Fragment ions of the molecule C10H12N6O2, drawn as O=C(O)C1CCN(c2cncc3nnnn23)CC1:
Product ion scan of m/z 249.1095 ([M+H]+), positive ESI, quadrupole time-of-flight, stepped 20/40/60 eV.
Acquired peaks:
- (80.051, 13.7)
- (82.066, 24.2)
- (94.040, 36.4)
- (109.051, 17.3)
- (110.035, 49.9)
- (112.076, 12.4)
- (120.056, 14.3)
- (121.051, 39.1)
- (128.071, 18.6)
- (133.076, 12.2)
- (147.067, 37.7)
- (148.087, 100.0)
- (175.098, 31.1)
- (193.072, 19.6)
- (194.092, 75.1)
- (221.103, 78.2)
CCS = 157.3
